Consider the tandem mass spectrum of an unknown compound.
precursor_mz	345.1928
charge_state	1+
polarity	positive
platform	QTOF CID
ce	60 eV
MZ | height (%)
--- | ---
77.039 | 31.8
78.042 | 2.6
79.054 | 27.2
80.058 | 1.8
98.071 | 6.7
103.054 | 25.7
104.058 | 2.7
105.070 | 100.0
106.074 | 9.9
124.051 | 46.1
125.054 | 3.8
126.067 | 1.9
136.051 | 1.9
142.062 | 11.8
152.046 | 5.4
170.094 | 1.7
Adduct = [M+H]+
Neutral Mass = 344.1848
Fragments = 124.051 C5H6N3O+; 105.070 C8H9+; 103.054 C8H7+; 79.054 C6H7+; 77.039 C6H5+
Diagnostic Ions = 77.039 = phenyl
Formula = C18H24N4O3
Smiles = CCOC(=O)c1cnn(C)c1NC(=O)CN(C)C(C)c1ccccc1
